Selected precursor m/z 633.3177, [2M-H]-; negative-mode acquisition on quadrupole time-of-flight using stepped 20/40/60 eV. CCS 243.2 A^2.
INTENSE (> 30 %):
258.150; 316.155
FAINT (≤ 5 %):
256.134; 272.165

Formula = C18H23NO4
Fragments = 316.155 C18H22NO4-, 258.150 C16H20NO2-
Smiles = CC=CCC1CCCN(C(=O)c2cccc(OCC(=O)O)c2)C1
